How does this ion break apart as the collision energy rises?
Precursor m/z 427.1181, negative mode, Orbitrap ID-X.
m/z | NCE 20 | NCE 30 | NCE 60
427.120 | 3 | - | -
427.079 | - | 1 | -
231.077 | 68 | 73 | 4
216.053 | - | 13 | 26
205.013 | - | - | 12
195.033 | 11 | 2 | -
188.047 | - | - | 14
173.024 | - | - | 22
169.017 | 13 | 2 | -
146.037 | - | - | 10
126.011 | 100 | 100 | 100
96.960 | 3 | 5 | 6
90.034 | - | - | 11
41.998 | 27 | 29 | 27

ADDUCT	[M-H]-
FRAGMENTS	231.077 C12H11N2O3-; 195.033 C9H8ClN2O-; 169.017 C7H6ClN2O-; 126.011 C6H5ClN-; 90.034 C6H4N-; 41.998 CNO-
FORMULA	C21H21ClN4O4
SMILES	c1cc(-c2ccc(OC)c(OC)c2)nn(CCNC(=O)Nc2ccccc2Cl)c1=O
